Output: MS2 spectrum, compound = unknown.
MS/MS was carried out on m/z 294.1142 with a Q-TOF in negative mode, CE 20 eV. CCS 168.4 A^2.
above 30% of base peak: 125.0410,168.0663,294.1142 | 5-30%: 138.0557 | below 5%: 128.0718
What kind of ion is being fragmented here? [M-H]-
Formula: C15H18FNO4
Give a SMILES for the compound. c1(OCC(=O)NC2(C(=O)O)CCCC2)cc(C)ccc1F
